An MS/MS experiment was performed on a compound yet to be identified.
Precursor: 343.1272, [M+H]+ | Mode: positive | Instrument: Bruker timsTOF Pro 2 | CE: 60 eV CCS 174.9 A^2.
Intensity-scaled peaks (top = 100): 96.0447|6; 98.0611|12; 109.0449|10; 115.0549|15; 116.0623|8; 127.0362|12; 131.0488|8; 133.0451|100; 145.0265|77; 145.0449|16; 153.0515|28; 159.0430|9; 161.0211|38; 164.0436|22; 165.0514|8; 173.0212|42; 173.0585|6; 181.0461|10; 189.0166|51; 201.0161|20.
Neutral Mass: 342.1191
Precursor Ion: C16H18F3N2O3+
Fragments: 189.0166 C8H4F3O2+; 173.0212 C8H4F3O+; 145.0265 C7H4F3+
Formula: C16H17F3N2O3
Rdbe: 8
Groups: amide; benzene ring; pyrrolidine; trifluoromethyl
Smiles: C=CCOc1ccc(C(F)(F)F)cc1C(=O)N1CCC(C(N)=O)C1
